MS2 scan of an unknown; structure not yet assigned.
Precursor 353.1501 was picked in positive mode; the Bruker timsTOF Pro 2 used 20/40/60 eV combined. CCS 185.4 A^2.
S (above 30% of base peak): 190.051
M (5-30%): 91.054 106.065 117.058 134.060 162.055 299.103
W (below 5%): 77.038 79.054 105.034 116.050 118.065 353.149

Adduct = [M+H]+
Fragments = 190.051 C10H8NO3+; 162.055 C9H8NO2+; 91.054 C7H7+
Formula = C20H20N2O4
Rdbe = 12
Groups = amide, carbamate, benzene ring
Smiles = O=C(Nc1ccccc1OCC1CC1)c1cccc(N2CCOC2=O)c1
